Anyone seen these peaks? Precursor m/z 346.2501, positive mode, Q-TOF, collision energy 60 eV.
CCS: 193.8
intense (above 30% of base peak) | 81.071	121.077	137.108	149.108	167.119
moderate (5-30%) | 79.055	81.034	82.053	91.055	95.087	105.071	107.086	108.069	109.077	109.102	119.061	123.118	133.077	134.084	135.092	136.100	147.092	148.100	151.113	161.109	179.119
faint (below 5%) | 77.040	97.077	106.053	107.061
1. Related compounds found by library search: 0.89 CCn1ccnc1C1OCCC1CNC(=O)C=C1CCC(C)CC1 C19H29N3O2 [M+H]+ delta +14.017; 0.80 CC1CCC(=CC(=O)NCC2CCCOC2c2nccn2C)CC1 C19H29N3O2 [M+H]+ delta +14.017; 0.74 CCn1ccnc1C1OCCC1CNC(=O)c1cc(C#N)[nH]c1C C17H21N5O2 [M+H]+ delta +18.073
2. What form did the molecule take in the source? [M+H]+
3. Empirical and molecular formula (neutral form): C20H31N3O2
4. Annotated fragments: 167.119 C9H15N2O+, 151.113 C10H15O+, 149.108 C9H13N2+, 137.108 C8H13N2+, 136.100 C8H12N2+, 121.077 C7H9N2+, 107.086 C8H11+, 81.071 C6H9+
5. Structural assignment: c1cn(CC)c(C2OCCC2CNC(=O)C=C2CCC(C)(C)CC2)n1
